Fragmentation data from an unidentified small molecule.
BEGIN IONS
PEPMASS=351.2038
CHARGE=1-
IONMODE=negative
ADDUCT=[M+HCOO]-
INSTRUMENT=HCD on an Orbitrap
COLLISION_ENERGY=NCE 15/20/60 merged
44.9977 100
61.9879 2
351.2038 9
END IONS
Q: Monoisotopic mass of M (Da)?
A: 306.2056
Q: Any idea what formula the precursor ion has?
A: C17H27N4O4-
Q: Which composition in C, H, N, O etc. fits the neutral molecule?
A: C16H26N4O2
Q: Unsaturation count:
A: 6
Q: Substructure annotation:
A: amide; alcohol; piperidine
Q: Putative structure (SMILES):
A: CC1CCCC(C(=O)N2CCCC(O)(Cn3ccnn3)C2)C1
